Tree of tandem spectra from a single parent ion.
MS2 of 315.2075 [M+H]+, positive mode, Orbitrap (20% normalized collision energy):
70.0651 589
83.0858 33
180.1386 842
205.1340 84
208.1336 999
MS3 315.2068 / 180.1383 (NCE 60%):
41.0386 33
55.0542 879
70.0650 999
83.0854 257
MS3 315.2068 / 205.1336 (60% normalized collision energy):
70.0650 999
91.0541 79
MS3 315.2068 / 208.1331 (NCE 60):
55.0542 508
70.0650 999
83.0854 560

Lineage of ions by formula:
C19H27N2O2+, minus C8H9NO gives C11H18NO+
C19H27N2O2+, minus C7H10O gives C12H17N2O+
C19H27N2O2+, minus C7H9N gives C12H18NO2+
1. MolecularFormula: C19H26N2O2
2. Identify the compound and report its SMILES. O=C(NCc1ccccc1)C1CCCN1C(=O)C1CCCCC1
